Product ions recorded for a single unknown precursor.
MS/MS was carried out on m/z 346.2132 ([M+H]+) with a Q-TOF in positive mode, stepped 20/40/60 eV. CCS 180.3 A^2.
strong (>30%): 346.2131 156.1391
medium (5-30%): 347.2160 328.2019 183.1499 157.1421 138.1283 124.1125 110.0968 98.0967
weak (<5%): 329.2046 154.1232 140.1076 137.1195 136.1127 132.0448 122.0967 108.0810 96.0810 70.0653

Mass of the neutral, [M+H]+ basis: 346.2132 - 1.0073 = 345.2059 Da
Elemental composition C19H27N3O3 (+2.0 ppm, RDBE 8), picked from 27 formulas within 10 ppm.
Breaking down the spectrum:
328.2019 C19H26N3O2+, loss of water (H2O)
183.1499 C10H19N2O+, loss of C9H9NO2
156.1391 C9H18NO+, loss of C10H10N2O2
138.1283 C9H16N+, loss of C10H12N2O3
132.0448 C8H6NO+, loss of C11H22N2O2
124.1125 C8H14N+, loss of C11H14N2O3
110.0968 C7H12N+, loss of C12H16N2O3
108.0810 C7H10N+, loss of C12H18N2O3
98.0967 C6H12N+, loss of C13H16N2O3
So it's CC(O)CN1CCC(CN(C)C(=O)COc2ccccc2C#N)CC1, which fits C19H27N3O3.
